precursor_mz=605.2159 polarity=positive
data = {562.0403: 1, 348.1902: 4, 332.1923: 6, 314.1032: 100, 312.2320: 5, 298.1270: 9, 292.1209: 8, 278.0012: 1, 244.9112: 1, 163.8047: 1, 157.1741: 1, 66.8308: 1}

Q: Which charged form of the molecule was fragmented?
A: [2M+Na]+
Q: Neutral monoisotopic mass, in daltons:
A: 291.1132
Q: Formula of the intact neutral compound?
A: C13H14FN5O2
Q: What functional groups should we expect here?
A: amide; pyridine; aryl fluoride
Q: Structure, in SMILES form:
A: O=C(NCC1CCC(c2ncn[nH]2)O1)c1ccncc1F
Q: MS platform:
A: Bruker timsTOF Pro 2
Q: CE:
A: 60 eV
Q: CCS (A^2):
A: 237.9
